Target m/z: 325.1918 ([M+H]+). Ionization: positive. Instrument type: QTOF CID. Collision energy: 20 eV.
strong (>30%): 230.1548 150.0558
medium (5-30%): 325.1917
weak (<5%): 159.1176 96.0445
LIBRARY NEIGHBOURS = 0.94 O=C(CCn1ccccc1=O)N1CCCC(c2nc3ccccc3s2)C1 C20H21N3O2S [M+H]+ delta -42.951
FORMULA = C20H24N2O2
FRAGMENTS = 230.1548 C15H20NO+; 150.0558 C8H8NO2+; 96.0445 C5H6NO+
SMILES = CC1CC(c2ccccc2)C(C)N1C(=O)CCn1ccccc1=O
